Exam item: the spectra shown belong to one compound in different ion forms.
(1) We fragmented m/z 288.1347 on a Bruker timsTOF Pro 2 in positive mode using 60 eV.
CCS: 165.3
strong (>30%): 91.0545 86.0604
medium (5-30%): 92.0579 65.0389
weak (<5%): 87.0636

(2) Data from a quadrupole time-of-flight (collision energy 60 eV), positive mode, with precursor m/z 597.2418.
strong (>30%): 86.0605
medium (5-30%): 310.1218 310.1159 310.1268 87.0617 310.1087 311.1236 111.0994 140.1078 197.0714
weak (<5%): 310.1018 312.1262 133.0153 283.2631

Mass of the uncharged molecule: 287.1274 from 288.1347 as [M+H]+; 287.1263 from 597.2418 as [2M+Na]+.
Question: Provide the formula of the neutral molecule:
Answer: C15H17N3O3
Question: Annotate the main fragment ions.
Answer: from the [M+H]+ precursor, 91.0545 C7H7+; 86.0604 C4H8NO+
Question: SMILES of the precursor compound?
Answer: Cc1nc(C2COCCN2C(=O)Cc2ccccc2)no1
